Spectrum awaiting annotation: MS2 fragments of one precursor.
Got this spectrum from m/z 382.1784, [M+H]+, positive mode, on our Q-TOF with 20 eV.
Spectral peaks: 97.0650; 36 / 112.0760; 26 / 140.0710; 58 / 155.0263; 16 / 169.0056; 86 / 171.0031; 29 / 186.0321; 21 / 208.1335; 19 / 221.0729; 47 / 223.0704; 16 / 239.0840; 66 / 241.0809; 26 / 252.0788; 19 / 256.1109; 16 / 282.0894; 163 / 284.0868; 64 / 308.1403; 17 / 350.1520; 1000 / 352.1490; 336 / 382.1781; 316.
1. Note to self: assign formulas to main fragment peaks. 350.1520 C19H25ClNO3+, 282.0894 C14H17ClNO3+, 239.0840 C13H16ClO2+
2. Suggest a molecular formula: C20H28ClNO4
3. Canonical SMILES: COc1ccc(Cl)cc1C1(CNC(=O)CC2(OC)CCC2)CCOCC1
